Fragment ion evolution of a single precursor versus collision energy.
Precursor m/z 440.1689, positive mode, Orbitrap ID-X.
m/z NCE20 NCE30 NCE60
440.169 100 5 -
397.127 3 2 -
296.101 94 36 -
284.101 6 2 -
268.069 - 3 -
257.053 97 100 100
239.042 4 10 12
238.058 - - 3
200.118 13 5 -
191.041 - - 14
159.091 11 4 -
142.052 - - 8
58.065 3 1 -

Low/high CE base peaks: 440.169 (C23H21F3N5O+) / 257.053 (C14H7F2N2O+).
1. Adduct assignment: [M+H]+
2. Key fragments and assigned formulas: 296.101 C14H13F3N3O+; 257.053 C14H7F2N2O+; 239.042 C11H6F3N2O+; 200.118 C12H14N3+; 191.041 C10H5F2N2+; 159.091 C10H11N2+
3. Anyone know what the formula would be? C23H20F3N5O
4. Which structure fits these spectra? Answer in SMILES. N#Cc1ccc(N2CCCN(C(=O)c3ccn(-c4cccc(C(F)(F)F)c4)n3)CC2)cc1
